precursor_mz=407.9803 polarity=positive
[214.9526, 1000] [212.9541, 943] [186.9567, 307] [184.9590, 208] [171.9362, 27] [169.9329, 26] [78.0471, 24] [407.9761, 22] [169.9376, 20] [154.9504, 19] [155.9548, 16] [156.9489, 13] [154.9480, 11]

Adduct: [M+H]+
Neutral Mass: 406.9739
Formula: C16H11BrFN3O2S
Precursor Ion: C16H12BrFN3O2S+
Smiles: COc1cc(Br)cc(C(=O)Nc2nc(-c3ccc(F)cc3)ns2)c1
Instrument: Bruker timsTOF Pro 2
Collision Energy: 40 eV
Ccs: 187.3
